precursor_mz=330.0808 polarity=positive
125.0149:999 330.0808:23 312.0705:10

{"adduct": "[M+H]+", "candidate_formulas": "C10H12F5N5S (+0.5 ppm), C17H13ClFN3O (+1.2 ppm), C13H15NO9 (-3.5 ppm), C9H11F4N5O4 (-3.6 ppm), C7H14ClF2N9S (-4.3 ppm); 35 CHNOPSFCl formulas within 5 ppm", "formula": "C17H13ClFN3O", "smiles": "O=C(Nc1ccn(Cc2ccc(Cl)cc2)n1)c1cccc(F)c1", "name": "N-[1-(4-chlorobenzyl)-1H-pyrazol-3-yl]-3-fluorobenzamide", "instrument": "Orbitrap ID-X", "collision_energy": "NCE 30%"}
